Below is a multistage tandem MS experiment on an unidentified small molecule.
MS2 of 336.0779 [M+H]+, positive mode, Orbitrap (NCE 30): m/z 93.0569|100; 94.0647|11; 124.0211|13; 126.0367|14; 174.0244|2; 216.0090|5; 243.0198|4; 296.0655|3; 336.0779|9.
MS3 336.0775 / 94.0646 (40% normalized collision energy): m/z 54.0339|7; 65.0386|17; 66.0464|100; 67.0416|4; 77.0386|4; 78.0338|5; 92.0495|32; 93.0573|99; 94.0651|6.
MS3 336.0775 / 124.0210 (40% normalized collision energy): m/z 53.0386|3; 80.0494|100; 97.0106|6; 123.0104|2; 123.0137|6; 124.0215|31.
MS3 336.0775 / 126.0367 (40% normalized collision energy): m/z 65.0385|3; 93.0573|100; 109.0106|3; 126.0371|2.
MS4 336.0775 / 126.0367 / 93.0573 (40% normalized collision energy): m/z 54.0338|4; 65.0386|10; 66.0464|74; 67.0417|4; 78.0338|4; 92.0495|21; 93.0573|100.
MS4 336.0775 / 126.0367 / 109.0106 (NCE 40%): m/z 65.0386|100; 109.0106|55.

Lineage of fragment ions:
C16H13F3N3S+, minus C10H5F3N2S gives C6H8N+
C16H13F3N3S+, minus C10H7F3N2 gives C6H6NS+
C16H13F3N3S+, minus C10H5F3N2 gives C6H8NS+, minus HS gives C6H7N+
C16H13F3N3S+, minus C10H5F3N2 gives C6H8NS+, minus H3N gives C6H5S+
Question: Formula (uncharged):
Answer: C16H12F3N3S
Question: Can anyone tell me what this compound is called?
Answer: Benzeneacetonitrile, .alpha.-[amino[(4-aminophenyl)thio]methylene]-2-(trifluoromethyl)-
Question: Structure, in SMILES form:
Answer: N#CC(=C(N)Sc1ccc(N)cc1)c1ccccc1C(F)(F)F
